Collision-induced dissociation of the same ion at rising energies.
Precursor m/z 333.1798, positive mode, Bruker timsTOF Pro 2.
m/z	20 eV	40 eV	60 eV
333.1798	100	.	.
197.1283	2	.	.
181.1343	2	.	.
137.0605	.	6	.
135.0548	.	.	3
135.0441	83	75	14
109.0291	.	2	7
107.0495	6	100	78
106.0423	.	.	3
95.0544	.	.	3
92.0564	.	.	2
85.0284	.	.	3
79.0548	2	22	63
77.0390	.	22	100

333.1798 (C18H25N2O4+) dominates at low energy and 77.0390 (C6H5+) at high energy.
ADDUCT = [M+H]+
FRAGMENTS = 135.0441 C8H7O2+; 107.0495 C7H7O+; 79.0548 C6H7+; 77.0390 C6H5+
FORMULA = C18H24N2O4
SMILES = NC(=O)C1CCC(C2CCN(C(=O)c3ccoc3C3CC3)CC2)O1
